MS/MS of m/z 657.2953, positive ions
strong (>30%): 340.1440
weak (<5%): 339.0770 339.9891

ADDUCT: [2M+Na]+
NEUTRAL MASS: 317.1540
FORMULA: C17H20FN3O2
INSTRUMENT: Bruker timsTOF Pro 2
COLLISION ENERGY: 20 eV
CCS: 248.9
